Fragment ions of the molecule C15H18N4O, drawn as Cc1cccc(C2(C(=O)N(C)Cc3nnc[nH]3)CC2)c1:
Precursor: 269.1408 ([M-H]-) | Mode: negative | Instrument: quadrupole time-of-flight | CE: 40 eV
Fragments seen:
Strong, > 30 % | 188.108 [C12H14NO-] / 131.087 [C10H11-]
Medium, 5–30 % | 111.067 [C4H7N4-] / 82.041 [C3H4N3-]
Weak, ≤ 5 % | 186.089 / 109.051 [C4H5N4-] / 81.035 [C5H5O-]
